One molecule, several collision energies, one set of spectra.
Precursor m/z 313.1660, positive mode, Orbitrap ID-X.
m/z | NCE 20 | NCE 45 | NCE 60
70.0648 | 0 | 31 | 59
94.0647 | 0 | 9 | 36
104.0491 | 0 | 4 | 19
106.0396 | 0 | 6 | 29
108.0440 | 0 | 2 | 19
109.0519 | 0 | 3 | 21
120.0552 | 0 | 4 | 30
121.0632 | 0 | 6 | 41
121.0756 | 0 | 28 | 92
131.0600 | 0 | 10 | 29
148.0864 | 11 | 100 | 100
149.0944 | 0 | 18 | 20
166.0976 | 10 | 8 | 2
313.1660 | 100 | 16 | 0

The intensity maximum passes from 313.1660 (C17H21N4O2+) at low energy to 148.0864 (C8H10N3+) at high energy.
Precursor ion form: [M+H]+. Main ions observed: 149.0944 C8H11N3+, 148.0864 C8H10N3+, 131.0600 C8H7N2+, 121.0632 C6H7N3+, 120.0552 C6H6N3+, 108.0440 C6H6NO+, 106.0396 C5H4N3+, 104.0491 C7H6N+. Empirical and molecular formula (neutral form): C17H20N4O2. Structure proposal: CCOc1ccc(NC(=O)c2cncc(N3CCCC3)n2)cc1.
